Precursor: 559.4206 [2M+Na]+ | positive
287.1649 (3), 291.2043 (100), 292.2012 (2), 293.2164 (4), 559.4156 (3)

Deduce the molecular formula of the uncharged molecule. C15H28N2O2. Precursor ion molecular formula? C30H56N4NaO4+. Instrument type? Bruker timsTOF Pro 2. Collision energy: 20 eV. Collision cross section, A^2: 256.0.
